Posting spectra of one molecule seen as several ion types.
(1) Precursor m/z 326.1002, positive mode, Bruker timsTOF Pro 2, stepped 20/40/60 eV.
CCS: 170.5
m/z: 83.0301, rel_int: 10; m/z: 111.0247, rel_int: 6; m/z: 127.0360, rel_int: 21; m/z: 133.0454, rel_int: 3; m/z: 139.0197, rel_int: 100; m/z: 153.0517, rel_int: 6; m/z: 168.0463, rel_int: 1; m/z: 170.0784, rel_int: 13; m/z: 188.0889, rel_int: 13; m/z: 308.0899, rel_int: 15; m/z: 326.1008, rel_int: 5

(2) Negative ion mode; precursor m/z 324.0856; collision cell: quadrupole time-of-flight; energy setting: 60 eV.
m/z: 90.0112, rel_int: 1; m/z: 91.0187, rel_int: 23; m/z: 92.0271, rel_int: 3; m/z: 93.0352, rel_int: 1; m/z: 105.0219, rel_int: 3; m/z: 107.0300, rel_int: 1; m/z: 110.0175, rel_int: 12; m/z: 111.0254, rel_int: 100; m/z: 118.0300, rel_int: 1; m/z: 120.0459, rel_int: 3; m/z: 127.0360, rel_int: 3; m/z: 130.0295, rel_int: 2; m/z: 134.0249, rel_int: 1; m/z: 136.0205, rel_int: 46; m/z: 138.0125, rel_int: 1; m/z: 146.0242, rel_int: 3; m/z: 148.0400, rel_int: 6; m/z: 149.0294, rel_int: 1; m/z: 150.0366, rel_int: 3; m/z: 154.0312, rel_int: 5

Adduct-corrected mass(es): 325.0929 from 326.1002 as [M+H]+; 325.0929 from 324.0856 as [M-H]-.
Elemental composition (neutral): C16H14F3NO3. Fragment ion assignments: from the [M-H]- precursor, 148.0400 C8H6NO2-; 136.0205 C7H3FNO-; 111.0254 C6H4FO-; 110.0175 C6H3FO-; 91.0187 C6H3O-. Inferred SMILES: O=C(NCC(O)Cc1ccc(F)cc1F)c1ccc(O)cc1F. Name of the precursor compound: N-[3-(2,4-difluorophenyl)-2-hydroxypropyl]-2-fluoro-4-hydroxybenzamide.
